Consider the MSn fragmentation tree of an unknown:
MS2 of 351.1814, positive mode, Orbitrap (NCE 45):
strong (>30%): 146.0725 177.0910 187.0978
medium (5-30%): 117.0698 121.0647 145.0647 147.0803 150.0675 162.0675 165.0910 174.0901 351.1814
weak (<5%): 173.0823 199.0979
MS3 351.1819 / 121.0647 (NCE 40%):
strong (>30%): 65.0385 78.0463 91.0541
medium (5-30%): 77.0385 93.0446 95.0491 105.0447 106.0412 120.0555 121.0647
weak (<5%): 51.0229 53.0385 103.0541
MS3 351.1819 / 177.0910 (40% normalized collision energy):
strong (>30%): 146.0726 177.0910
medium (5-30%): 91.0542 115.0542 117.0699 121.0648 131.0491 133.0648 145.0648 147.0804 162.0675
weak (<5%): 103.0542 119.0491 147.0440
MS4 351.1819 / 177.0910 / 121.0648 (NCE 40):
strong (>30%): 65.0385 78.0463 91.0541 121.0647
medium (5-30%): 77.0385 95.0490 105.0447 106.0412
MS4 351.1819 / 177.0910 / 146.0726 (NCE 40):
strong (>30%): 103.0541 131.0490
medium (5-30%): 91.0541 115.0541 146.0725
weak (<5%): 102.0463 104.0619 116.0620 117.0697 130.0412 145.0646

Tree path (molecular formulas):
C20H23N4O2+, minus C12H14N4O gives C8H9O+
C20H23N4O2+, minus C9H10N4 gives C11H13O2+, minus C3H4O gives C8H9O+
C20H23N4O2+, minus C9H10N4 gives C11H13O2+, minus CH3O gives C10H10O+
Q: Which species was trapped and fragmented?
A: [M+H]+
Q: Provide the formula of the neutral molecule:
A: C20H22N4O2
Q: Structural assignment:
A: c1(OC)cc2c(cc1OC)CN(c1nccn3nc(C4CC4)cc13)CC2
Q: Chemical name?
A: 2-{2-cyclopropylpyrazolo[1,5-a]pyrazin-4-yl}-6,7-dimethoxy-1,2,3,4-tetrahydroisoquinoline
